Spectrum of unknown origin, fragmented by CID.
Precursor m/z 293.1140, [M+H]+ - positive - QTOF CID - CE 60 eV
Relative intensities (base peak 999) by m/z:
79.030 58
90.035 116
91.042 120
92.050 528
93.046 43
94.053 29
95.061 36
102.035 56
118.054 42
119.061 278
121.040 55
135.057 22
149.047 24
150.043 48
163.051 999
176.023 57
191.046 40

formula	C14H16N2O5
smiles	Cn1c(=O)oc2cc(NC(=O)CC(C)(C)C(=O)O)ccc21
